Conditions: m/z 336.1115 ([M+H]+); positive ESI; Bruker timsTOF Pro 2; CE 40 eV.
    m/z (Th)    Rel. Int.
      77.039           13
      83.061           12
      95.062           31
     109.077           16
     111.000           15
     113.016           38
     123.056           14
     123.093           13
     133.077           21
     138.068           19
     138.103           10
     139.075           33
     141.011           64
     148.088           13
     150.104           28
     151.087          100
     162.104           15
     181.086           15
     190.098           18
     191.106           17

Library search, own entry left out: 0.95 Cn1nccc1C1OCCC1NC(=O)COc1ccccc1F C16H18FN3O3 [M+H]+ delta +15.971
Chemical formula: C16H18ClN3O3
Deduce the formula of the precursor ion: C16H19ClN3O3+
Assign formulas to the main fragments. 190.098 C10H12N3O+, 151.087 C8H11N2O+, 141.011 C7H6ClO+, 133.077 C8H9N2+, 113.016 C6H6Cl+, 111.000 C6H4Cl+, 109.077 C6H9N2+, 95.062 C5H7N2+
Motif-indicating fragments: 77.039 = phenyl
Molecular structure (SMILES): Cn1nccc1C1OCCC1NC(=O)COc1ccccc1Cl
